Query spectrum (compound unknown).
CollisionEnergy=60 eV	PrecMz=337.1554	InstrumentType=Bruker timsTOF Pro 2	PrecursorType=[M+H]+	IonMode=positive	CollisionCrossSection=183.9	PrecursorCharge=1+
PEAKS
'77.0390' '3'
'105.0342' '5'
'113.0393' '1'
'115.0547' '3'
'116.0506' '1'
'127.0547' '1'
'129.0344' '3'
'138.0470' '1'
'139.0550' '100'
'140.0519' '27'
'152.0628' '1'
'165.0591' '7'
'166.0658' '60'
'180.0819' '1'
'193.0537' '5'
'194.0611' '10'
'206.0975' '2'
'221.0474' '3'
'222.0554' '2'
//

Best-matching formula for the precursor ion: C20H21N2O3+
Which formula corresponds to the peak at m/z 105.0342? C7H5O+
Anyone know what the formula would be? C20H20N2O3
How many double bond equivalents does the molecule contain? 12
Identify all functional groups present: amide; benzene ring; morpholine
Connectivity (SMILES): n1oc(-c2ccccc2)c2cc(C(=O)N3CCOC(C)(C)C3)ccc12
Substance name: 5-(2,2-dimethylmorpholine-4-carbonyl)-3-phenyl-2,1-benzoxazole
